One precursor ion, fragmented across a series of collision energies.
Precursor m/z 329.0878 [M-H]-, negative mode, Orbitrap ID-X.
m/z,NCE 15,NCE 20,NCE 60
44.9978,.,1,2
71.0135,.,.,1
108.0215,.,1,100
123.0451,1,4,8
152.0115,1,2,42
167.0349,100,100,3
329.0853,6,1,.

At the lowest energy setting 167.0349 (C8H7O4-) is the base peak; at the highest, 108.0215 (C6H4O2-) is.
{"fragments": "167.0349 C8H7O4-, 152.0115 C7H4O4-, 108.0215 C6H4O2-", "formula": "C14H18O9", "smiles": "COc1cc(C(=O)O)ccc1OC1OC(CO)C(O)C(O)C1O", "name": "VANILLIC ACID 4-BETA-D-GLUCOSIDE"}
